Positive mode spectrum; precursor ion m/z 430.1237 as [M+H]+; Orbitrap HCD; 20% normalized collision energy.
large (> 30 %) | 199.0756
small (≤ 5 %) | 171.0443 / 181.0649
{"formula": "C21H20FN3O4S", "fragments": "199.0756 C13H11O2+", "groups": "amide, aniline nitrogen, sulfonamide, benzene ring, aryl fluoride", "smiles": "CCOc1ccc2ccccc2c1C(=O)Nc1cc2c(cc1F)N(C)S(=O)(=O)N2C"}
